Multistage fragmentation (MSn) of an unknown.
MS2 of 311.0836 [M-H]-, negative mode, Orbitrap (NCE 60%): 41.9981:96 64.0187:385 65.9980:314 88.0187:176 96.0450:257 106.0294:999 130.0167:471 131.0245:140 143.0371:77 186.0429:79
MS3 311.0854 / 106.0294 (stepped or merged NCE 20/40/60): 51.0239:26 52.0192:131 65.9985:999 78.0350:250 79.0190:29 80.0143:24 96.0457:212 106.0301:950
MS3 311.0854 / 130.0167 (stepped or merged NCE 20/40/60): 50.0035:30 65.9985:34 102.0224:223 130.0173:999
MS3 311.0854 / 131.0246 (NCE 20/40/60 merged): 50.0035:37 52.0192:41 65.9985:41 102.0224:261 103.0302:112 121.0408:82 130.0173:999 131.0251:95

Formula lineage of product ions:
C14H13F2N2O4-, minus C8H9F2NO3 gives C6H4NO-
C14H13F2N2O4-, minus C7H11F2O3 gives C7H2N2O-
C14H13F2N2O4-, minus C7H10F2O3 gives C7H3N2O-
1. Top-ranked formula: C14H14F2N2O4
2. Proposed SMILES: c12cc(C(=O)NC(C)(CC=C)C(F)F)[nH]c1c(C(=O)O)co2
3. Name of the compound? 5-[(1,1-difluoro-2-methylpent-4-en-2-yl)carbamoyl]-4H-furo[3,2-b]pyrrole-3-carboxylic acid
